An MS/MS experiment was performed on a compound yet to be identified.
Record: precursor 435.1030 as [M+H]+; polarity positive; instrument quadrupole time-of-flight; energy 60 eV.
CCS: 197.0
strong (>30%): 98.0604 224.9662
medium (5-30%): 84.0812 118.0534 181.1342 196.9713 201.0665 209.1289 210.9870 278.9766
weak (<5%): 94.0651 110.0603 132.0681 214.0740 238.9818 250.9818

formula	C19H23BrN4O3
smiles	O=C1CN(C(=O)C2CCCN(C(=O)N3CCCC3)C2)c2ccc(Br)cc2N1
